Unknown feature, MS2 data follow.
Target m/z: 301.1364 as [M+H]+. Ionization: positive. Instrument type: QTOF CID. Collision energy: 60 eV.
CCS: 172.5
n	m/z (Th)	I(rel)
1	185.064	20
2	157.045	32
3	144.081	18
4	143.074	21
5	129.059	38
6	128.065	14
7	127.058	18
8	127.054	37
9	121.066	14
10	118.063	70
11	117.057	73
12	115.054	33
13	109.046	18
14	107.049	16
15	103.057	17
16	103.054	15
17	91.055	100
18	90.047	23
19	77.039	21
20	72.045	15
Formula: C14H18F2N2O3
Smiles: CC(N)C(=O)N1CCOC(c2cccc(OC(F)F)c2)C1
Name: 2-amino-1-{2-[3-(difluoromethoxy)phenyl]morpholin-4-yl}propan-1-one
